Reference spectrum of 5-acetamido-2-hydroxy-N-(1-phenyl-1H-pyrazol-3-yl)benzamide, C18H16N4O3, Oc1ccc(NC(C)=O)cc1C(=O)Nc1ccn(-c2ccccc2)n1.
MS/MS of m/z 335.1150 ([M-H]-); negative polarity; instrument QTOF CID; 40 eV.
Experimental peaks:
# tall [30-100%]
335.1158,176.0350,150.0562,148.0405,120.0456,107.0383
# medium [5-30%]
292.0974,158.0726
